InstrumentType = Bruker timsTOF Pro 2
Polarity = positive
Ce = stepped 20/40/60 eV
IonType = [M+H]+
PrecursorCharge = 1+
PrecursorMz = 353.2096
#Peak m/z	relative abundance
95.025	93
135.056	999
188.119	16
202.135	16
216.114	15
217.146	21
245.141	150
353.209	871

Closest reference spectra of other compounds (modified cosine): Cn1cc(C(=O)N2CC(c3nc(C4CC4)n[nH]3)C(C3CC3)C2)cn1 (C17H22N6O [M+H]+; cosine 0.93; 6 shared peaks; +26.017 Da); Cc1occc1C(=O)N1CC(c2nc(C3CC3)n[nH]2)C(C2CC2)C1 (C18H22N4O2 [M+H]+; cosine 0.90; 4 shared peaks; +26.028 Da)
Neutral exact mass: 352.2012
Candidate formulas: C16H33O6P (+2.4 ppm), C19H24N6O (+3.3 ppm), C16H28N6OS (-6.3 ppm), C13H29ClN6O3 (+9.5 ppm); 35 CHNOPSFCl formulas within 10 ppm
Give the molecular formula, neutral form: C19H24N6O
Precursor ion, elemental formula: C19H25N6O+
Ring/double-bond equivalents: 11
Structure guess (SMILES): O=C(c1cnn(C2CC2)c1)N1CC(c2nc(C3CC3)n[nH]2)C(C2CC2)C1
